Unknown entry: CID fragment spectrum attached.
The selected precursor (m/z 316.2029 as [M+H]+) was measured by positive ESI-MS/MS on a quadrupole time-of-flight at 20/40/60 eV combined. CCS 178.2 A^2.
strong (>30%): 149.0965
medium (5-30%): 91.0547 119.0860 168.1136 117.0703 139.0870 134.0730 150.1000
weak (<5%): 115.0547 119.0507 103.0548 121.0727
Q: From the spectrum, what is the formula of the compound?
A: C18H25N3O2
Q: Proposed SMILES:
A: COc1ccc(C(C)NCC2CCOC2c2ncc[nH]2)cc1C
Q: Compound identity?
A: {[(2R,3S)-2-(1H-imidazol-2-yl)oxolan-3-yl]methyl}[1-(4-methoxy-3-methylphenyl)ethyl]amine
